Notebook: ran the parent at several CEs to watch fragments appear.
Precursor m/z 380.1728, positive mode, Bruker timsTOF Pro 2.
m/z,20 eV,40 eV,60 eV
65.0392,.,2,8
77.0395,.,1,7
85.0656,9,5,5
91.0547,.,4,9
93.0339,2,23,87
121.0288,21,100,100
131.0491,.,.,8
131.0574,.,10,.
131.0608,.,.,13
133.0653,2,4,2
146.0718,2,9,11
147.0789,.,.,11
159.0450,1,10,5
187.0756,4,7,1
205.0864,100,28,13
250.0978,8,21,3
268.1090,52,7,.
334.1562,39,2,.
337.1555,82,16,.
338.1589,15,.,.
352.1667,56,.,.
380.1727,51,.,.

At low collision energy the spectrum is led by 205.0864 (C12H13O3+); at high energy, 121.0288 (C7H5O2+) takes over.
1. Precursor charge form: [M+H]+
2. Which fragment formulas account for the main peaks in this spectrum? 205.0864 C12H13O3+, 147.0789 C10H11O+, 121.0288 C7H5O2+, 93.0339 C6H5O+
3. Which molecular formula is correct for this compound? C20H21N5O3
4. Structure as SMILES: Cc1nnnn1-c1cccc(NC(=O)c2cccc(OCC3CCCO3)c2)c1
5. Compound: N-[3-(5-methyl-1H-1,2,3,4-tetrazol-1-yl)phenyl]-3-[(oxolan-2-yl)methoxy]benzamide
